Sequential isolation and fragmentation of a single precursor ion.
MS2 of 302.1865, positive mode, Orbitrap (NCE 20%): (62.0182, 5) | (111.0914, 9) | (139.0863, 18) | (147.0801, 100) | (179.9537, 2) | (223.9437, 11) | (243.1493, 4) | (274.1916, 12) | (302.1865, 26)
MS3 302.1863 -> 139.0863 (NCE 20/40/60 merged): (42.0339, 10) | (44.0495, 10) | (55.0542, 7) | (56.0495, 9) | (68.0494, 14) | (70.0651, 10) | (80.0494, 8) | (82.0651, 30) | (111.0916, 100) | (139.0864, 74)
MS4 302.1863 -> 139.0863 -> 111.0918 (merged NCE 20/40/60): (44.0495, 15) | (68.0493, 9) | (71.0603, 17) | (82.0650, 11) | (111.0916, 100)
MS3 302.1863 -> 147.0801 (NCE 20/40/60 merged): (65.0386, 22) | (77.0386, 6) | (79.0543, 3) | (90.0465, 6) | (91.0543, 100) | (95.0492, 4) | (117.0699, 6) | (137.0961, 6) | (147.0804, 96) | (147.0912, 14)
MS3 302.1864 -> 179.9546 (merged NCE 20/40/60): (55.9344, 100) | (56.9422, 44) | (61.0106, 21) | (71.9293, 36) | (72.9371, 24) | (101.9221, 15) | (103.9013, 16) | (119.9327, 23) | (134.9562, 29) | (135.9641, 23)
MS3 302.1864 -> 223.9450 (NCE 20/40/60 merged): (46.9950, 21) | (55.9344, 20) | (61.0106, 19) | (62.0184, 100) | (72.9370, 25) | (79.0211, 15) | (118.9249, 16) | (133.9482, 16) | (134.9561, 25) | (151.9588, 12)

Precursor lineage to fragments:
C17H24N3O2+ -(C10H13NO)-> C7H11N2O+ -(CO)-> C6H11N2+
C17H24N3O2+ -(C7H13N3O)-> C10H11O+
Adduct	[M+H]+
Formula	C17H23N3O2
Smiles	CCCc1ccc(C(=O)N2CC(N3CCNC(=O)C3)C2)cc1
